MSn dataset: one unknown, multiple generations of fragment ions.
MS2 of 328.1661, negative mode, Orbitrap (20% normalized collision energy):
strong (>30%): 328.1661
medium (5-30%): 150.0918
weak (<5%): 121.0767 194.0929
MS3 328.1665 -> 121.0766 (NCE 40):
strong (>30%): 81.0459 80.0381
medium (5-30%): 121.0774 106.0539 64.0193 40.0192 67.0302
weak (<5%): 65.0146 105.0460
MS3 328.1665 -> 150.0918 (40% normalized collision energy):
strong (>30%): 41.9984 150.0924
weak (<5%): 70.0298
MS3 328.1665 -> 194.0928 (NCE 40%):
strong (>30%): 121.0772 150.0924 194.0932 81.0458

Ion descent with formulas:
C18H22N3O3- -(C11H13NO3)-> C7H9N2-
C18H22N3O3- -(C9H10N2O2)-> C9H12NO-
C18H22N3O3- -(C9H10O)-> C9H12N3O2-
Precursor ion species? [M-H]-
Suggest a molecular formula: C18H23N3O3
Connectivity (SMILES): Cn1cncc1C1CN(C(=O)C2CC3C=CC2CC3)CC1C(=O)O
